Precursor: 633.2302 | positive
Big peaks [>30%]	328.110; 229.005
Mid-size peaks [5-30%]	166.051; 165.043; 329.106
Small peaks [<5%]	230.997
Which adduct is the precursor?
[2M+Na]+
Molecular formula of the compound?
C15H19N3O2S
Best-matching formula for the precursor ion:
C30H38N6NaO4S2+
Identify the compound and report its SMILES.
O=S(=O)(Nc1cccc2cccnc12)N1CCCCCC1
MS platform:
Bruker timsTOF Pro 2
Collision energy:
20/40/60 eV combined
CCS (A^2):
247.7
